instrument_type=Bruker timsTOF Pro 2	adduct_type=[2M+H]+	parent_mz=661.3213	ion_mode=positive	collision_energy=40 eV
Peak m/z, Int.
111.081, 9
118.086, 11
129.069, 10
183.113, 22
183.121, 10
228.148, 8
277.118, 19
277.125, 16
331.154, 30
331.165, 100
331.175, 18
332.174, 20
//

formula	C18H22N2O4
fragments	331.165 C18H23N2O4+, 277.118 C14H17N2O4+, 183.113 C9H15N2O2+, 111.081 C7H11O+
smiles	CC(NC(=O)C1CC(=O)N(CC2CC2)C1)(C(=O)O)c1ccccc1
